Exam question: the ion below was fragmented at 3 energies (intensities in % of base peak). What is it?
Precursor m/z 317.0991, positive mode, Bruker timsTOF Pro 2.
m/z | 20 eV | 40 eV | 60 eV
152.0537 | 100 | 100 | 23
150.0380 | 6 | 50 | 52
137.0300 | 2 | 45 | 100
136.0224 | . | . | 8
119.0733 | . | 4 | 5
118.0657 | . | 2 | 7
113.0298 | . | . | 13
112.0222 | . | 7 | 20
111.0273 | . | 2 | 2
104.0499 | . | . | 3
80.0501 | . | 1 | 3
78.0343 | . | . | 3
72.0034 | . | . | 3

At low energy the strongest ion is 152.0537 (C8H10NS+), but at high energy 137.0300 (C7H7NS+) outgrows it.
1. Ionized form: [M+H]+
2. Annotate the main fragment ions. 152.0537 C8H10NS+; 150.0380 C8H8NS+; 137.0300 C7H7NS+; 113.0298 C5H7NS+; 112.0222 C5H6NS+
3. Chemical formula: C13H20N2O3S2
4. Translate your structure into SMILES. COCC1(S(=O)(=O)NC(c2nc(C)cs2)C2CC2)CC1
